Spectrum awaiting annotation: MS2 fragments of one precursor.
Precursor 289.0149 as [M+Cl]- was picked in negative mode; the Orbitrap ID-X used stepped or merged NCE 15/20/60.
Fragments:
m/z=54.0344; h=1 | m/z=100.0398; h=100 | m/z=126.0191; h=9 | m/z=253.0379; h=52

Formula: C11H11ClN2O3
Smiles: O=C(Nc1ccc(Cl)cc1)NC1(C(=O)O)CC1
